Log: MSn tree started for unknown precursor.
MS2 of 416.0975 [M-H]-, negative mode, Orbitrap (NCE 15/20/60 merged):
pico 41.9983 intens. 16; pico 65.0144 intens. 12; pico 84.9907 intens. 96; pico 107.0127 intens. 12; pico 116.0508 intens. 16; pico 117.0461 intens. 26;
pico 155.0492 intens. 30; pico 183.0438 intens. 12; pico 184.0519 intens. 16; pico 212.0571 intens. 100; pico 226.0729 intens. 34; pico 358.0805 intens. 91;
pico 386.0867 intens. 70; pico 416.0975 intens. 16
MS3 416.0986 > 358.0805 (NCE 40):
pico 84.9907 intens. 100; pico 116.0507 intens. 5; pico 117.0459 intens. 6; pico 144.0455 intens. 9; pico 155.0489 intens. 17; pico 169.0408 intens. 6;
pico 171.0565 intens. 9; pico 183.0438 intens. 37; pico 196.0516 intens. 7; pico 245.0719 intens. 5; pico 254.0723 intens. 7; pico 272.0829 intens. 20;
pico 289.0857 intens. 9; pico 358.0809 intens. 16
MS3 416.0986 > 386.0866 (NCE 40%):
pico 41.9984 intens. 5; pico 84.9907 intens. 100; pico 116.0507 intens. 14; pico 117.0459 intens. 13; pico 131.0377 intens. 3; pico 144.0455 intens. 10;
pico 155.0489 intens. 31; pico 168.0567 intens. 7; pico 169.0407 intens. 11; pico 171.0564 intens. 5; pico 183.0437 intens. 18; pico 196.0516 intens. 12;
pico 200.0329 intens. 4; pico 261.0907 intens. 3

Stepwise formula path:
C19H13F3N5O3- -(CH2N2O)-> C18H11F3N3O2-
C19H13F3N5O3- -(CH2O)-> C18H11F3N5O2-
- State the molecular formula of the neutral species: C19H14F3N5O3
- Annotation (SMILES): c1cc(OC(F)(F)F)ccc1C(O)Cn1cnc2c(nnn2-c2ccccc2)c1=O
